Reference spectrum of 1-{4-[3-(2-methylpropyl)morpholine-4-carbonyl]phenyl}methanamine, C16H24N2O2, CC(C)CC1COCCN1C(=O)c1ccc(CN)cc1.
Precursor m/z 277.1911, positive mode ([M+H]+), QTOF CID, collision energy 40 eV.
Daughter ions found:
MZ  rel_int
77.040  3.9
79.055  7.4
89.039  27.6
91.055  3.5
105.034  24.3
106.066  22.7
116.051  11.9
134.061  100.0
